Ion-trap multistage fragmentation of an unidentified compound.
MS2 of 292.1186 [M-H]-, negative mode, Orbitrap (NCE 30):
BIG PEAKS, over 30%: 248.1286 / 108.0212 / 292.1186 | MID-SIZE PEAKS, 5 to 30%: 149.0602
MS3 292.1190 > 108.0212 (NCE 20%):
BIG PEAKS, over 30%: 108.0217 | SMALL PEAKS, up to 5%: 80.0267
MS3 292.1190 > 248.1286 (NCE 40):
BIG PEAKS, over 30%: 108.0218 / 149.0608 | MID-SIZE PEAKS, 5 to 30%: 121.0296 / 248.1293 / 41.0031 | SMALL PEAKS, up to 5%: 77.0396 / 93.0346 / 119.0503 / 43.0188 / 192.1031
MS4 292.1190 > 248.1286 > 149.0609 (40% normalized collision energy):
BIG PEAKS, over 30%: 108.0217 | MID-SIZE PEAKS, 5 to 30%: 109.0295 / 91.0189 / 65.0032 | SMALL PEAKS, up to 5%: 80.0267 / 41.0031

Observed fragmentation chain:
C15H18NO5- -(C9H14NO3)-> C6H4O2-
C15H18NO5- -(CO2)-> C14H18NO3- -(C5H9NO)-> C9H9O2-
Q: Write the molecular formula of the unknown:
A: C15H19NO5
Q: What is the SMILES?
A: CC(C)C(NC(=O)c1ccc2c(c1)OCCCO2)C(=O)O
